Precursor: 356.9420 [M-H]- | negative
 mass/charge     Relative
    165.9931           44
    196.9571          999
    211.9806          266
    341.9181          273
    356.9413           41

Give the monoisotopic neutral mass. 357.9501
Molecular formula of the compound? C14H9Cl3N2OS
Assign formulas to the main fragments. 341.9181 C13H5Cl3N2OS-; 165.9931 C7H3ClN2O-
What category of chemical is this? Ethers
Elucidated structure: CSc1nc2cc(Oc3cccc(Cl)c3Cl)c(Cl)cc2[nH]1
Which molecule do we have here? Triclabendazole
Which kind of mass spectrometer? Orbitrap ID-X
Which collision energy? NCE 45
